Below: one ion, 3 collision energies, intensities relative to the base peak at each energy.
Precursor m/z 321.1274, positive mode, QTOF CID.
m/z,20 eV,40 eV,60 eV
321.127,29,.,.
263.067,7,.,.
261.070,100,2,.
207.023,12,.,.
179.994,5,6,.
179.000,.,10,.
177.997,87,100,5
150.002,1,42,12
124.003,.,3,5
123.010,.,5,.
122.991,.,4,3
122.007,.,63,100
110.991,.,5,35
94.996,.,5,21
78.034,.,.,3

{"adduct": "[M+H]+", "formula": "C16H20N2O3S", "smiles": "CCCOC1CCCN(C(=O)c2ncoc2-c2cccs2)C1"}
